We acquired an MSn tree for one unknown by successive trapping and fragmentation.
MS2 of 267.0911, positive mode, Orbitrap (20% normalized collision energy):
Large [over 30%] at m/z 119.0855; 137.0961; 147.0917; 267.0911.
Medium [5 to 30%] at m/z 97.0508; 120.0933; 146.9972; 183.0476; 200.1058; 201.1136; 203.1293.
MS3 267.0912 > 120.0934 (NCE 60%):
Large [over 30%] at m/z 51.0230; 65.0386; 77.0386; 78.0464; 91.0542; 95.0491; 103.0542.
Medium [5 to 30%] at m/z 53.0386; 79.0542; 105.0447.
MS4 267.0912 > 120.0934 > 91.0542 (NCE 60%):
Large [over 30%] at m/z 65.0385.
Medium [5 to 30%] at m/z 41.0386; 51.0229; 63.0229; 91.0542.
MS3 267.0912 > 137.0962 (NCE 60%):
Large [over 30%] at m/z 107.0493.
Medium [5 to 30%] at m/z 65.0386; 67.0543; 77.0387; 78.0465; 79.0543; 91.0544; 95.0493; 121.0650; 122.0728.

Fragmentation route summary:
C11H15N4O2S+ -(C2H3N4O2S)-> C9H12+ -(C2H5)-> C7H7+
Q: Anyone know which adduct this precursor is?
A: [M+H]+
Q: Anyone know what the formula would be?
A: C11H14N4O2S
Q: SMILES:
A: Cc1cc(C)c(S(=O)(=O)Nc2ncn[nH]2)c(C)c1
